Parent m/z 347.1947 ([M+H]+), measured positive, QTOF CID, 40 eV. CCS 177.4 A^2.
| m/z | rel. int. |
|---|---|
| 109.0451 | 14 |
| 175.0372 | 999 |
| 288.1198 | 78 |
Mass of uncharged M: 346.1868. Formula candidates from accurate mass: C10H25F3N8S (-0.2 ppm), C17H25F3N2O2 (+1.8 ppm), C15H30N4OS2 (+3.8 ppm); 39 CHNOPSFCl formulas within 10 ppm. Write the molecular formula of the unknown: C17H25F3N2O2. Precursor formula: C17H26F3N2O2+. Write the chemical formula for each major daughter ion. 175.0372 C8H6F3O+. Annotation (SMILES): CC(C)NC1(CO)CCN(Cc2ccc(OC(F)(F)F)cc2)CC1.
